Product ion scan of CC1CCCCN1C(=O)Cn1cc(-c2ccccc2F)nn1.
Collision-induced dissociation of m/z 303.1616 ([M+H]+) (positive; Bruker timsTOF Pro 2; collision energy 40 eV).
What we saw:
# W [up to 5%]
70.066 [C4H8N+]
# M [5 to 30%]
81.071 [C6H9+], 140.107 [C8H14NO+]
# S [over 30%]
98.097 [C6H12N+], 112.113 [C7H14N+]
Ion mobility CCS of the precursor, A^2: 175.1
